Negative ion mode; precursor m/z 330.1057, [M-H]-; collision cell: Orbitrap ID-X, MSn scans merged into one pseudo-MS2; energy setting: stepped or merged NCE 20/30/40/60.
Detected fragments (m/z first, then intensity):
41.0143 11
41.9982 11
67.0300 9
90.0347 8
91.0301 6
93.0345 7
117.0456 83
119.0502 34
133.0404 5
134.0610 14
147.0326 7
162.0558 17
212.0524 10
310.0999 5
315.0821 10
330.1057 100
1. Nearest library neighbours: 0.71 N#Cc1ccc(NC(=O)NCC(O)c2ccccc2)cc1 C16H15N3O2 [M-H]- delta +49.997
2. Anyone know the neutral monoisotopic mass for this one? 331.1132
3. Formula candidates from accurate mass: C10H23FN3O4PS (-0.3 ppm), C17H15F2N3O2 (-0.8 ppm), C12H15F6N3O (+3.2 ppm); 33 CHNOPSFCl formulas within 5 ppm
4. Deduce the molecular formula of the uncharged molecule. C17H15F2N3O2
5. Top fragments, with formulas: 162.0558 C9H8NO2-, 119.0502 C8H7O-, 117.0456 C7H5N2-
6. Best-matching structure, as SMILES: CC(NC(=O)c1ccc2cncn2c1)c1cccc(OC(F)F)c1
